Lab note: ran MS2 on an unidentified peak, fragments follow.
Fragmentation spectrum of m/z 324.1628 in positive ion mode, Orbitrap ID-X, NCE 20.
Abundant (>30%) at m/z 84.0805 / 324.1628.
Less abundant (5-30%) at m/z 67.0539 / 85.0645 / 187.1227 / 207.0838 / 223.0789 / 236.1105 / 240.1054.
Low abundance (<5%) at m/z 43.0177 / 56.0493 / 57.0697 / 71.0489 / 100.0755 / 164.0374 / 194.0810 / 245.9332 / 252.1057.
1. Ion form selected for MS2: [M+H]+
2. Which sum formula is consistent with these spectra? C17H25NO3S
3. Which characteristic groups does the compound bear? sulfonamide; benzene ring
4. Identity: 4-cyclohexyl-N-(tetrahydro-2-furanylmethyl)benzenesulfonamide
5. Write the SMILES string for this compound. O=S(=O)(NCC1CCCO1)c1ccc(C2CCCCC2)cc1
